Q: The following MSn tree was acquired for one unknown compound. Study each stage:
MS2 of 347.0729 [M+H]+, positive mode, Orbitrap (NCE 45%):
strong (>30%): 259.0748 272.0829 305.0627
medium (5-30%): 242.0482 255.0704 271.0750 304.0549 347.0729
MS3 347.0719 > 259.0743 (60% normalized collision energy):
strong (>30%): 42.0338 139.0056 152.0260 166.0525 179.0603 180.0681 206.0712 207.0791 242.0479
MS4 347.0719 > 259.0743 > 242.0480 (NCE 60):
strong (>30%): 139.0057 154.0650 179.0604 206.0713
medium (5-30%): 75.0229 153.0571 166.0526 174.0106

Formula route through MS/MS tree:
C16H16ClN4OS+ -(C3H4OS)-> C13H12ClN4+ -(H3N)-> C13H9ClN3+
1. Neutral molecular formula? C16H15ClN4OS
2. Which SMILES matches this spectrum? CC(=O)CSc1nnc(C)c2c(C)n(-c3ccccc3Cl)nc12
